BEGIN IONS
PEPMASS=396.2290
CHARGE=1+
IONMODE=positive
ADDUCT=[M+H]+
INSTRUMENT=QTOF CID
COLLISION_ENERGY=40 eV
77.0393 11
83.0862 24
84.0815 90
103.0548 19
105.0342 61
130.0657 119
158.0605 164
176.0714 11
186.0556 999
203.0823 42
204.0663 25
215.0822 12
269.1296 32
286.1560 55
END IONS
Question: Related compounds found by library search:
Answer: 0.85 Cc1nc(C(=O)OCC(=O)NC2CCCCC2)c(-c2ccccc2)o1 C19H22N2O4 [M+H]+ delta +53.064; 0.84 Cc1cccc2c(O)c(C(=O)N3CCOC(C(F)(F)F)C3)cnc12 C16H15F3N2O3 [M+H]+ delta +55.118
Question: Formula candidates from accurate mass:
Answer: C23H29N3O3 (+2.1 ppm), C18H27F2N7O (-7.1 ppm), C19H25N9O (+8.9 ppm); 53 CHNOPSFCl formulas within 10 ppm
Question: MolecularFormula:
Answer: C23H29N3O3
Question: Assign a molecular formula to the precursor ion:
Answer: C23H30N3O3+
Question: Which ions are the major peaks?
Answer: 186.0556 C11H8NO2+, 158.0605 C10H8NO+, 130.0657 C9H8N+
Question: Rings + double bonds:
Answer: 11
Question: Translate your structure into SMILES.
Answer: Cc1nc(C(=O)N2CCC(NC(=O)CC3CCCC3)CC2)c(-c2ccccc2)o1
